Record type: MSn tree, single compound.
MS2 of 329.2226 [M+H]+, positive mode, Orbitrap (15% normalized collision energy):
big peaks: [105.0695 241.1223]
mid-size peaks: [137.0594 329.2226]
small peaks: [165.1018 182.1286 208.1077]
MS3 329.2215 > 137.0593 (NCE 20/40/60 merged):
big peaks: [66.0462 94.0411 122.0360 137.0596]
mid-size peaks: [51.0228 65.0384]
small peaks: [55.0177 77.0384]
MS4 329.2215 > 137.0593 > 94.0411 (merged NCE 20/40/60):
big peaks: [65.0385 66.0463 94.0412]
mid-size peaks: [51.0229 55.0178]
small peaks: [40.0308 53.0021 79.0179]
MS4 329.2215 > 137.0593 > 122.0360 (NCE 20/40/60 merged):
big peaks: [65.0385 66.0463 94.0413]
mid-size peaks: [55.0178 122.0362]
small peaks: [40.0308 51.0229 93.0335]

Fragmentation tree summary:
C20H29N2O2+ -(C12H20N2)-> C8H9O2+ -(C2H3O)-> C6H6O+
C20H29N2O2+ -(C12H20N2)-> C8H9O2+ -(CH3)-> C7H6O2+
1. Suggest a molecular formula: C20H28N2O2
2. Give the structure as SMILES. COc1cc(CNCCN(C)C)ccc1OCCc1ccccc1
